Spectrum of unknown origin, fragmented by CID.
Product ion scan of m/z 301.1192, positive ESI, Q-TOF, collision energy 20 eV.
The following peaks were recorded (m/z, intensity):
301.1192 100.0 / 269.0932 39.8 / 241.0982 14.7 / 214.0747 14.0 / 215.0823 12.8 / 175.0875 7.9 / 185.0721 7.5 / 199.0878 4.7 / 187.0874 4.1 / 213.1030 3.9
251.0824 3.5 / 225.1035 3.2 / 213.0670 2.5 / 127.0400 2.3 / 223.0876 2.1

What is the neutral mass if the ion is [M+H]+? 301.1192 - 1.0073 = 300.1119 Da.
43 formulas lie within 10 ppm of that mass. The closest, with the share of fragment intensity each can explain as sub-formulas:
C8H18ClFN6O3 +2.1 ppm, 84%
C16H16N2O4 +3.1 ppm, 97%
C8H20N4O6S +5.2 ppm, 92%
C11H17ClN6O2 +5.9 ppm, 86%
C10H17N6O3P +6.5 ppm, 100%
Result: C16H16N2O4 (+3.1 ppm, RDBE 10). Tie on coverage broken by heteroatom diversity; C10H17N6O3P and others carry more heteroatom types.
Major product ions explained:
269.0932 C15H13N2O3+, loss of methanol (CH4O)
241.0982 C14H13N2O2+, loss of C2H4O2
215.0823 C12H11N2O2+, loss of C4H6O2
214.0747 C12H10N2O2+, loss of C4H7O2
175.0875 C10H11N2O+, loss of C6H6O3
So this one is methyl 2-[(2-methyl-1-oxo-1,2-dihydroisoquinolin-5-yl)carbamoyl]cyclopropane-1-carboxylate, C16H16N2O4, with SMILES COC(=O)C1CC1C(=O)Nc1cccc2c(=O)n(C)ccc12.
